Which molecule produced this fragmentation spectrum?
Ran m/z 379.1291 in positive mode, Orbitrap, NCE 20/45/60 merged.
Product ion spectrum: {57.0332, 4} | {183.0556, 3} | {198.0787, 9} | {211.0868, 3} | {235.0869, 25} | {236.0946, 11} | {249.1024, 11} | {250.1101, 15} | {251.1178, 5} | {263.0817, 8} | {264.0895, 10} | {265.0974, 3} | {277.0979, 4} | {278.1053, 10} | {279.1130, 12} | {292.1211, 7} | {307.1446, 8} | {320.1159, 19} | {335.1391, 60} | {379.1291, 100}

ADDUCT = [M+H]+
FORMULA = C21H18N2O5
GROUPS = lactone; alcohol; methoxy; benzene ring; pyridine
SMILES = C1(=O)OCc2c(cc3n(c2=O)Cc2cc4c(OC)cccc4nc2-3)C1(O)CC
NAME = 9-Methoxycamptothecin
